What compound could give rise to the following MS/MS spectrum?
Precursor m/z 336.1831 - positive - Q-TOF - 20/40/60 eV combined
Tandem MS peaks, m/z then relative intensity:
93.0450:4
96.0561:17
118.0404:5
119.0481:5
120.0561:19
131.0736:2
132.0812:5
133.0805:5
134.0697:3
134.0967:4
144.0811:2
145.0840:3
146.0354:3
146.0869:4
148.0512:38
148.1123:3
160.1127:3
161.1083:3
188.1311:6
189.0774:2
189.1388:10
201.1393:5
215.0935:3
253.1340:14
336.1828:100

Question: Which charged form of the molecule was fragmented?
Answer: [M+H]+
Question: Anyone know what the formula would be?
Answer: C19H21N5O
Question: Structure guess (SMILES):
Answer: Cc1ccc(C)c(N2CCN(C(=O)c3ccc4nncn4c3)CC2)c1
